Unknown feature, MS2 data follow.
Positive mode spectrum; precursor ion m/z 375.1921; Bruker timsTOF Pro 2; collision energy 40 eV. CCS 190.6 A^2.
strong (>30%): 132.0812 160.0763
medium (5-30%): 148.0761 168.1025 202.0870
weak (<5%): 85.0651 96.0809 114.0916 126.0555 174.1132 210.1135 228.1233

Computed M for [M+H]+: 375.1921 - 1.0073 = 374.1848
75 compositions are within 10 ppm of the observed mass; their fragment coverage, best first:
C20H26N2O5 +1.7 ppm, 100%
C14H27N6O4P +4.5 ppm, 94%
C18H23FN6O2 -4.9 ppm, 94%
C13H26N8O3S -0.1 ppm, 91%
C18H28F2N2O2S +2.3 ppm, 91%
Record: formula C20H26N2O5; mass accuracy +1.7 ppm; RDBE 9; chosen by fragment support.
Given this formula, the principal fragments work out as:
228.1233 C11H18NO4+, loss of C9H9NO
202.0870 C12H12NO2+, loss of C8H15NO3
168.1025 C9H14NO2+, loss of C11H13NO3
160.0763 C10H10NO+, loss of C10H17NO4
148.0761 C9H10NO+, loss of C11H17NO4
132.0812 C9H10N+, loss of C11H17NO5
114.0916 C6H12NO+, loss of C14H15NO4
Result: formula C20H26N2O5, SMILES O=C1CCc2ccccc2N1CCC(=O)N(CCC(=O)O)CC1CCCO1
Closely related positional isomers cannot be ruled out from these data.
